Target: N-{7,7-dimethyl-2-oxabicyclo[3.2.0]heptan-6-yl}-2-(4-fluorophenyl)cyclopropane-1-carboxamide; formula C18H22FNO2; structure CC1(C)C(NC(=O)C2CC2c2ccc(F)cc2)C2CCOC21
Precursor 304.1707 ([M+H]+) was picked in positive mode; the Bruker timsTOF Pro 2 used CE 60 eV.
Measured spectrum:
99.0230; 5 / 109.0452; 44 / 115.0547; 66 / 125.0389; 38 / 133.0451; 36 / 135.0607; 28 / 145.0453; 100
